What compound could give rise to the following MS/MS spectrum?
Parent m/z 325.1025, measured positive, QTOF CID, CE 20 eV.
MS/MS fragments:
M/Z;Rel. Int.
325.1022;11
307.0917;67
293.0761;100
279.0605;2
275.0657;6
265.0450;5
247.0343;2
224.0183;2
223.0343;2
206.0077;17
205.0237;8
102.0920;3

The [M+H]+ assignment implies a neutral mass of 325.1025 - 1.0073 = 324.0952 Da.
How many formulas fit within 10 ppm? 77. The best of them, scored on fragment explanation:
C10H20F3O6P +0.8 ppm, 90%
C9H17ClN6O5 +1.0 ppm, 95%
C7H19ClF2N6O2S +1.7 ppm, 95%
C9H16F4N2O6 +2.4 ppm, 95%
C15H17FN2O3S +2.6 ppm, 99%
The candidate C15H17FN2O3S wins on explained fragment intensity; error +2.6 ppm, RDBE 8.
Formulas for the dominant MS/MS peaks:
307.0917 C15H16FN2O2S+, loss of water (H2O)
293.0761 C14H14FN2O2S+, loss of methanol (CH4O)
275.0657 C14H12FN2OS+, loss of CH6O2
265.0450 C12H10FN2O2S+, loss of C3H8O
206.0077 C10H5FNOS+, loss of C5H13NO2
205.0237 C10H6FN2S+, loss of C5H12O3
Cleaved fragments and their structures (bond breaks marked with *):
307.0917 *CC(CCOC)NC(=O)c1csc(-c2ccccc2F)n1
275.0657 *CCC(C*)NC(=O)c1csc(-c2ccccc2F)n1
265.0450 *C(CO)NC(=O)c1csc(-c2ccccc2F)n1
206.0077 *C(=O)c1csc(-c2ccccc2F)n1
The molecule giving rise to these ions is COCCC(CO)NC(=O)c1csc(-c2ccccc2F)n1 (C15H17FN2O3S).
